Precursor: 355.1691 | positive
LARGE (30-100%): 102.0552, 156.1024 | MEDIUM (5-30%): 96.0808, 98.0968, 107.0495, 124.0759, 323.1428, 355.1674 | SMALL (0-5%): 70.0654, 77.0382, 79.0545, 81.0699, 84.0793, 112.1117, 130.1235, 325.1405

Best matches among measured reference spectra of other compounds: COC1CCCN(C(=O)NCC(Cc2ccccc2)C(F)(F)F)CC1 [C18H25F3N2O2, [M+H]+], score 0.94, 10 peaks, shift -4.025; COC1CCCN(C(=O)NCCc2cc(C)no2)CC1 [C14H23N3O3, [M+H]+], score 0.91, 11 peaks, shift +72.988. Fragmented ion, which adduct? [M+H]+. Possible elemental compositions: C17H26N2O4S (+1.4 ppm), C10H20F6N6O (+4.4 ppm), C13H26N2O9 (-5.7 ppm), C10H18F4N10 (-9.5 ppm); 60 CHNOPSFCl formulas within 10 ppm. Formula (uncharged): C17H26N2O4S. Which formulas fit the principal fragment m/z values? 323.1428 C16H23N2O3S+; 156.1024 C8H14NO2+; 124.0759 C7H10NO+; 107.0495 C7H7O+; 98.0968 C6H12N+; 96.0808 C6H10N+; 81.0699 C6H9+; 79.0545 C6H7+. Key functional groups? sulfone, methoxy, urea, benzene ring. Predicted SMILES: c1cc(CNC(=O)N2CCCC(OC)CC2)ccc1S(=O)(=O)CC. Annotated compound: N-{[4-(ethanesulfonyl)phenyl]methyl}-4-methoxyazepane-1-carboxamide. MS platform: Bruker timsTOF Pro 2. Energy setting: stepped 20/40/60 eV. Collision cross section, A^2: 180.2.
